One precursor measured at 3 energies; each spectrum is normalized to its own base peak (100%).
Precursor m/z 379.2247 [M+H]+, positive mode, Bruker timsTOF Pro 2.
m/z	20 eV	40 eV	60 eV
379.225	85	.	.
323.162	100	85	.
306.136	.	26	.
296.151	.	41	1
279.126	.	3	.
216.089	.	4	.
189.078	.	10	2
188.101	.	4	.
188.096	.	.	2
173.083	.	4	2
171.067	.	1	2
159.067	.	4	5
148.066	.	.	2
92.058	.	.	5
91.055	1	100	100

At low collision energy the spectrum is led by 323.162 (C17H19N6O+); at high energy, 91.055 (C7H7+) takes over.
1. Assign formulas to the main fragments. 323.162 C17H19N6O+; 306.136 C17H16N5O+; 91.055 C7H7+
2. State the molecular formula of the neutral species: C21H26N6O
3. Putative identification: 1-benzyl-4-[({1-tert-butyl-1H-pyrazolo[3,4-d]pyrimidin-4-yl}amino)methyl]pyrrolidin-2-one
4. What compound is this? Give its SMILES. CC(C)(C)n1ncc2c(NCC3CC(=O)N(Cc4ccccc4)C3)ncnc21
